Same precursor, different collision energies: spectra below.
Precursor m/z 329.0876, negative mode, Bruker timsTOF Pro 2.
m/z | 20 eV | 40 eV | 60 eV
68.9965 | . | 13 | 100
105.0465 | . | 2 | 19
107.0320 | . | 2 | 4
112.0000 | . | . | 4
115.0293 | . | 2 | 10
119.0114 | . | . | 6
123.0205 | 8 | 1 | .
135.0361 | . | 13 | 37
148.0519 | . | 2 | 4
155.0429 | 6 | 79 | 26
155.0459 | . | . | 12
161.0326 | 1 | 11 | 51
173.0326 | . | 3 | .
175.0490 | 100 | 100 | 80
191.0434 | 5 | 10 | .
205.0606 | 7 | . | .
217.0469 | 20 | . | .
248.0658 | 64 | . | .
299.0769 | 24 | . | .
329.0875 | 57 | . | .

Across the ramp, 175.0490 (C7H6F3N2-) is the base peak at the low end and 68.9965 (CF3-) at the high end.
{"adduct": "[M-H]-", "fragments": "299.0769 C12H10F3N4O2-, 248.0658 C9H9F3N3O2-, 191.0434 C7H6F3N2O-, 175.0490 C7H6F3N2-, 161.0326 C6H4F3N2-, 155.0429 C7H5F2N2-, 68.9965 CF3-", "formula": "C13H13F3N4O3", "smiles": "O=C(Cn1nc(C(F)(F)F)c2c1CCOC2)NCc1cocn1", "name": "N-[(1,3-oxazol-4-yl)methyl]-2-[3-(trifluoromethyl)-1H,4H,6H,7H-pyrano[4,3-c]pyrazol-1-yl]acetamide"}
